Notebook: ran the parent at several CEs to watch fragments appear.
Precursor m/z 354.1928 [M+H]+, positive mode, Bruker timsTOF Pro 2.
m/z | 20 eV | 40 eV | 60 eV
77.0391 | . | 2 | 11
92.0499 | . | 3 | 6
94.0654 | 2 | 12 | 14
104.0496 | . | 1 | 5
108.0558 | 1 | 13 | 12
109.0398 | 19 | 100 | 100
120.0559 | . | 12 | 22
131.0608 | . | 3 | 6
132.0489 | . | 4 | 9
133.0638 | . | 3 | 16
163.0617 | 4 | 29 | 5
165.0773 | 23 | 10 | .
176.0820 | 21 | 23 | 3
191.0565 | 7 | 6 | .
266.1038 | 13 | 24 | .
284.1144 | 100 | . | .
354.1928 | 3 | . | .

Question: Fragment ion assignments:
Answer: 284.1144 C14H14N5O2+; 266.1038 C14H12N5O+; 176.0820 C9H10N3O+; 165.0773 C7H9N4O+; 163.0617 C7H7N4O+; 94.0654 C6H8N+; 77.0391 C6H5+
Question: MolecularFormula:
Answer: C19H23N5O2
Question: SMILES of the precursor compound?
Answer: CCC(CC)n1nc(C)cc1-c1nc(CC(=O)Nc2ccccc2)no1
